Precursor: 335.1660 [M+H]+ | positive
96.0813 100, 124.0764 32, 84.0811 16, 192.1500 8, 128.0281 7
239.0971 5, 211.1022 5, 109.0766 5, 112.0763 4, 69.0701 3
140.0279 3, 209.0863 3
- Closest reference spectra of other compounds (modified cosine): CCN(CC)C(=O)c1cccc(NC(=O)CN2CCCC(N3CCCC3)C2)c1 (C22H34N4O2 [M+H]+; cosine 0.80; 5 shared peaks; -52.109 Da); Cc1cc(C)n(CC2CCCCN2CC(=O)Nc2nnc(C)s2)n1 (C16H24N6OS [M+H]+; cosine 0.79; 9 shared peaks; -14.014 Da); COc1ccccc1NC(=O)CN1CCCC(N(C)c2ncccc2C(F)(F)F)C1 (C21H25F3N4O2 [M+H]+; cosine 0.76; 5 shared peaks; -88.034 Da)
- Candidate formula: C15H22N6OS
- Functional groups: amide, tertiary amine, pyrrolidine, pyrazole
- Structure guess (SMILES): Cc1cc(C)n(CC2CCCN2CC(=O)Nc2nnc(C)s2)n1
- Instrument: Bruker timsTOF Pro 2
- Collision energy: 40 eV
- Collision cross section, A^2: 179.4
